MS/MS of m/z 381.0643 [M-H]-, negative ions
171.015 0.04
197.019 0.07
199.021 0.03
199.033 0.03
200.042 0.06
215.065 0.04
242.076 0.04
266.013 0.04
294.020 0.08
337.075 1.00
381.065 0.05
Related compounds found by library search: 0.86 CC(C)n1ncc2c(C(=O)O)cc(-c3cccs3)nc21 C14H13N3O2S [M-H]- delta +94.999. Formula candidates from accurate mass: C16H13F3N4O2S (+1.2 ppm), C13H14F4N4O3S (-1.8 ppm), C10H15F5N4O4S (-4.8 ppm), C12H22Cl2F2N2O3S (+5.1 ppm), C14H21F2N2O2PS2 (-9.0 ppm); 193 CHNOPSFCl formulas within 10 ppm. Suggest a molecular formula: C16H13F3N4O2S. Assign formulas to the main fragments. 337.075 C15H12F3N4S-. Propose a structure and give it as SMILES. CC(C)n1ncc2c(C(=O)O)cc(C=Cc3cnc(C(F)(F)F)s3)nc21. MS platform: Bruker timsTOF Pro 2. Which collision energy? stepped 20/40/60 eV. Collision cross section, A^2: 195.6.
